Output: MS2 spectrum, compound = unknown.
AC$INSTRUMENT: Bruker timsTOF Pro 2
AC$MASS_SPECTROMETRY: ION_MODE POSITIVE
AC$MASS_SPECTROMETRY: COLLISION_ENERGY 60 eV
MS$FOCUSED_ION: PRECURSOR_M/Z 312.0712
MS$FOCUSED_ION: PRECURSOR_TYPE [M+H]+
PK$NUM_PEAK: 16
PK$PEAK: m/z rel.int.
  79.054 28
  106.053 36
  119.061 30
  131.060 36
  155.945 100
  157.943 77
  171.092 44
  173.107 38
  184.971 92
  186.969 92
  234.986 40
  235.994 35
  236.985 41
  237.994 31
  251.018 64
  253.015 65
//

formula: C13H18BrN3O
rdbe: 6
smiles: NC(=O)CCC1CCCN(c2cncc(Br)c2)C1
